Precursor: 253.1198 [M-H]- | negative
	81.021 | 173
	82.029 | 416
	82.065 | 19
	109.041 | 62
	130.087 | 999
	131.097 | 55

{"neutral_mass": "254.1267", "formula": "C12H18N2O4", "fragments": "130.087 C6H12NO2-, 109.041 C5H5N2O-, 82.029 C4H4NO-", "groups": "carboxylic acid; amide", "smiles": "CCC(C)C(NC(=O)Cc1cc(C)on1)C(=O)O", "instrument": "Bruker timsTOF Pro 2", "collision_energy": "60 eV", "ccs": "225.9"}
